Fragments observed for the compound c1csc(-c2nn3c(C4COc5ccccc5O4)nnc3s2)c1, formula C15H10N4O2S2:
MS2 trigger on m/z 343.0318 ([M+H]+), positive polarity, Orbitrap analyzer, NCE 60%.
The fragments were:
(54.0335,3%)  (79.0286,3%)  (95.9898,10%)  (114.9666,4%)  (121.0280,20%)[C7H5O2+]  (123.0007,100%)  (124.0086,5%)  (126.9666,8%)  (162.0547,4%)  (166.9730,3%)  (181.9839,5%)  (235.0108,15%)[C9H7N4S2+]
